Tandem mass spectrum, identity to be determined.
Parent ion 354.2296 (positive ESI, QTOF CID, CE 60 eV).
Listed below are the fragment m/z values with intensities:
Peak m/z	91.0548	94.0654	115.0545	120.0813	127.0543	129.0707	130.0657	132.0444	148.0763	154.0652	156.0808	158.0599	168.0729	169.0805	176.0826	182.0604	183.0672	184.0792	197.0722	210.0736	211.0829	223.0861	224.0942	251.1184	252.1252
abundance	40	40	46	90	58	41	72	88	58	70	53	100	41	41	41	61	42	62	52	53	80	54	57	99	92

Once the [M+H]+ adduct is accounted for, M = 354.2296 - 1.0073 = 353.2223 Da.
Q: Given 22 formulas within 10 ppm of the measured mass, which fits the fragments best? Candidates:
C17H28FN5O2 -1.1 ppm, 47%
C20H27N5O +2.2 ppm, 82%
C18H32N3O2P -2.5 ppm, 50%
C19H31NO5 +5.9 ppm, 45%
Formula C20H27N5O matches the most product ion signal (+2.2 ppm, 10 rings plus double bonds).
Main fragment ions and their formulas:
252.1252 C14H14N5+, loss of C6H14O
197.0722 C12H9N2O+, loss of C8H19N3
158.0599 C10H8NO+, loss of C10H20N4
132.0444 C8H6NO+, loss of C12H22N4
130.0657 C9H8N+, loss of C11H20N4O
127.0543 C10H7+, loss of C10H21N5O
115.0545 C9H7+, loss of C11H21N5O
Structural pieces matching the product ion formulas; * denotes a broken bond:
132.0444 *Cc1cccc(NC(*)=O)c1
The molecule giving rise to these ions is c1cc(N2CCCC2)nnc1C(=O)Nc1cccc(CN(CC)CC)c1 (C20H27N5O).
